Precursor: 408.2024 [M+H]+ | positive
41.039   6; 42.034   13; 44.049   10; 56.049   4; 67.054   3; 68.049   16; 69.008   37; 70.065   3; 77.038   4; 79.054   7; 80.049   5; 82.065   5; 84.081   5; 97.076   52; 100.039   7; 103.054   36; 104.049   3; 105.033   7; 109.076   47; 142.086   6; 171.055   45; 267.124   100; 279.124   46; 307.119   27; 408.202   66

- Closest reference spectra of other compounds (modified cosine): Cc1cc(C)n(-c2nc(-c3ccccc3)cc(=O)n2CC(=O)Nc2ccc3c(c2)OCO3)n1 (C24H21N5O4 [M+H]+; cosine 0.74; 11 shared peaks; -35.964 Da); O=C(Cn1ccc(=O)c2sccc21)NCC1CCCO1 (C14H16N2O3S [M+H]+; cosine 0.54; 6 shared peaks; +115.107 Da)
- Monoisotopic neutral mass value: 407.1957
- Formula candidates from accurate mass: C12H31F2N7O2S2 (+0.6 ppm), C22H25N5O3 (-1.5 ppm), C17H25F4N5O2 (+1.7 ppm), C14H27ClFN9O2 (-2.2 ppm); 44 CHNOPSFCl formulas within 5 ppm
- Which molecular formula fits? C22H25N5O3
- Key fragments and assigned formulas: 307.119 C17H15N4O2+; 279.124 C16H15N4O+; 267.124 C15H15N4O+; 171.055 C10H7N2O+; 97.076 C5H9N2+
- Structural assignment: O1CCCC1CNC(=O)Cn1c(-n2nc(C)cc2C)nc(-c2ccccc2)cc1=O
- Instrument: Orbitrap ID-X, MSn scans merged into one pseudo-MS2
- CE: NCE 20/40/45/60 merged
